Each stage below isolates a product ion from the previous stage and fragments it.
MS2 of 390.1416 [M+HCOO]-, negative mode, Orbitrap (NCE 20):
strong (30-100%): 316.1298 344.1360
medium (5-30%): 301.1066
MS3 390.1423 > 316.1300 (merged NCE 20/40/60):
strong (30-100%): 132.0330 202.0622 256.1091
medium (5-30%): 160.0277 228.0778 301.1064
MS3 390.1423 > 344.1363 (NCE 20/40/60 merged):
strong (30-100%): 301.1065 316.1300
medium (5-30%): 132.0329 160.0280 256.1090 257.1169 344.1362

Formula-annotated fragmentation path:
C17H20N5O6- -(CH2O2)-> C16H18N5O4-
1. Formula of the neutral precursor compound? C16H19N5O4
2. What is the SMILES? COc1ccc(C(=O)NC2CCC(C(=O)O)CC2)cc1-n1cnnn1
